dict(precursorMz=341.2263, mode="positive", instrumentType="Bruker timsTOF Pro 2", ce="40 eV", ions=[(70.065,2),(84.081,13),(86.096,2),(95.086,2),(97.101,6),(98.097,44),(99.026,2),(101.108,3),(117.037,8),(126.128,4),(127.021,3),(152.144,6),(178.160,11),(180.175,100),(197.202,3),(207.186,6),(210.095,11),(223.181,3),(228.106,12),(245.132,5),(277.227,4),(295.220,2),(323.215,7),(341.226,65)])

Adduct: [M+H]+. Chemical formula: C18H32N2O2S. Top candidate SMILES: O=C(NC1CCN(CC2CCCCC2)CC1)C1(O)CCSCC1.
